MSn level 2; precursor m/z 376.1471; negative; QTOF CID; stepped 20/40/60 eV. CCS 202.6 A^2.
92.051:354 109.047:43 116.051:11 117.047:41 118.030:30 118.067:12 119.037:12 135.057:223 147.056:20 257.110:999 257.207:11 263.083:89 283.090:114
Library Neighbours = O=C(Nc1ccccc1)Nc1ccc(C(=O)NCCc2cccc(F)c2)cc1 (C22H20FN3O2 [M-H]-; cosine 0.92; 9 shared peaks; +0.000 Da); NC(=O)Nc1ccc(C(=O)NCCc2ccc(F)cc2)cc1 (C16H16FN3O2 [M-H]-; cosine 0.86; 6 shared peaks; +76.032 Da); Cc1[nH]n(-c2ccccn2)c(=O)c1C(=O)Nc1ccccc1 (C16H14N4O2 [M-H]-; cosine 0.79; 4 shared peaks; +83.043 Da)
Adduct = [M-H]-
Candidate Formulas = C22H20FN3O2 (+1.1 ppm), C15H30Cl2FNO4 (+2.1 ppm), C12H28ClN3O8 (-5.6 ppm); 98 CHNOPSFCl formulas within 10 ppm
Formula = C22H20FN3O2
Fragments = 283.090 C16H12FN2O2-; 263.083 C16H11N2O2-; 257.110 C15H14FN2O-; 135.057 C7H7N2O-; 109.047 C7H6F-
Smiles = O=C(Nc1ccccc1)Nc1ccc(C(=O)NCCc2ccccc2F)cc1
Name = N-[2-(2-fluorophenyl)ethyl]-4-[(phenylcarbamoyl)amino]benzamide
